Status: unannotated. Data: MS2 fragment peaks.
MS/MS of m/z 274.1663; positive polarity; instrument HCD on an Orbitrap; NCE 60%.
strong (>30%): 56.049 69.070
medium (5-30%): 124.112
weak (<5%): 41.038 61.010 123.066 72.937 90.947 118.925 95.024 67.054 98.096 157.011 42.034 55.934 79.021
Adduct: [M+H]+
Formula: C14H19N5O
Groups: tertiary amine, pyrazole
Smiles: Cn1ccc(-c2noc(C3CCN3C3CCCC3)n2)n1
